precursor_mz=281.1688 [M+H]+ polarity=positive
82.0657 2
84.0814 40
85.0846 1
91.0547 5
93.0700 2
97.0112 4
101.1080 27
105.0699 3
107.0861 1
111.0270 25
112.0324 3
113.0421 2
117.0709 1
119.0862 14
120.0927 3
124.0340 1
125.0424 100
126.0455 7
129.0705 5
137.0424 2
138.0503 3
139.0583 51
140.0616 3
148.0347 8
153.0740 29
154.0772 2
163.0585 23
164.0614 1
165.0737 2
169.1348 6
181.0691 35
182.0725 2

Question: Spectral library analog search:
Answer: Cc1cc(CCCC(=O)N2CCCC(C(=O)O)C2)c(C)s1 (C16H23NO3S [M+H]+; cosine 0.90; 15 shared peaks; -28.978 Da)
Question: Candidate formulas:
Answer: C15H24N2OS (+2.1 ppm), C14H29ClOS (-4.4 ppm), C12H22F2N2O3 (+6.0 ppm), C16H25O2P (+8.2 ppm), C12H28N2OS2 (-9.9 ppm); 16 CHNOPSFCl formulas within 10 ppm
Question: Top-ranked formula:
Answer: C15H24N2OS
Question: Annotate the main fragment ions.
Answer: 181.0691 C10H13OS+, 163.0585 C10H11S+, 153.0740 C9H13S+, 139.0583 C8H11S+, 125.0424 C7H9S+, 111.0270 C6H7S+, 101.1080 C5H13N2+, 84.0814 C5H10N+
Question: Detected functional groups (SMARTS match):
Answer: amide; primary amine; pyrrolidine; thiophene
Question: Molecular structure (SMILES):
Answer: Cc1cc(CCCC(=O)N2CCC(CN)C2)c(C)s1
Question: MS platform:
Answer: Bruker timsTOF Pro 2
Question: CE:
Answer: 40 eV
Question: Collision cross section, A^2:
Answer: 162.5
